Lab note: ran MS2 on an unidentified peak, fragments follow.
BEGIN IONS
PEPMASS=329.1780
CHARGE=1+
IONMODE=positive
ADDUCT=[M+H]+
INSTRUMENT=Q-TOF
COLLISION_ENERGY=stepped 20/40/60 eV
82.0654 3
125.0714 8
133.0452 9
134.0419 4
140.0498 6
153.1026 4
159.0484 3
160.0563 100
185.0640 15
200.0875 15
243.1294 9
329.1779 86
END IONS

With [M+H]+ as the ion type, we get M = 329.1780 - 1.0073 = 328.1707.
How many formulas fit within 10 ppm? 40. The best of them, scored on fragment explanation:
C18H21FN4O +2.4 ppm, 98%
C8H22F2N10S -3.2 ppm, 67%
C8H19F3N10O +3.6 ppm, 90%
C11H18F2N10 +7.1 ppm, 88%
C13H24N6O2S +7.9 ppm, 30%
Chosen: C18H21FN4O. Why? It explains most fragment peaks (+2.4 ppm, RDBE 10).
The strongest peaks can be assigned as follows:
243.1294 C15H16FN2+, loss of C3H6N2O
200.0875 C13H11FN+, loss of C5H11N3O
185.0640 C12H8FN+, loss of C6H14N3O
160.0563 C10H7FN+, loss of C8H15N3O
125.0714 C6H9N2O+, loss of C12H13FN2
Best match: O=C1NCCN1C1CCN(Cc2cc(F)cc3cccnc23)CC1 [C18H21FN4O]
